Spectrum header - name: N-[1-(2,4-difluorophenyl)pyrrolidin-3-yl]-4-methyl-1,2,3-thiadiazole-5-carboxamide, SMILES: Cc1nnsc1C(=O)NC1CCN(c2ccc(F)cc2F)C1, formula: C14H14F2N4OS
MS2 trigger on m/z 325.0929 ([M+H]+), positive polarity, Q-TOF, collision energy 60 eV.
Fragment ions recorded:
95.030: 15
98.991: 24
113.020: 36
120.025: 19
140.031: 100
142.047: 32
148.032: 12
180.063: 13
